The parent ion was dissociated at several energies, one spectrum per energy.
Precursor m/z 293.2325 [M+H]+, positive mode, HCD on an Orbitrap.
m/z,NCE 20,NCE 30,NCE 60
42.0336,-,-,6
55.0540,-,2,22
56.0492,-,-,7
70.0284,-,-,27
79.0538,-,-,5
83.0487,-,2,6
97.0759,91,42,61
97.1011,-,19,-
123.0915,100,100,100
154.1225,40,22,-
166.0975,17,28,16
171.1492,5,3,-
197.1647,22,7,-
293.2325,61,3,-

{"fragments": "197.1647 C11H21N2O+, 166.0975 C8H12N3O+, 154.1225 C9H16NO+, 123.0915 C7H11N2+, 97.1011 C7H13+, 97.0759 C5H9N2+, 70.0284 C3H4NO+, 55.0540 C4H7+", "formula": "C16H28N4O", "name": "1-(cyclohexylmethyl)-3-[1-(1,5-dimethyl-1H-pyrazol-4-yl)ethyl]-1-methylurea", "smiles": "C1CCCC(CN(C)C(=O)NC(C)c2cnn(C)c2C)C1"}
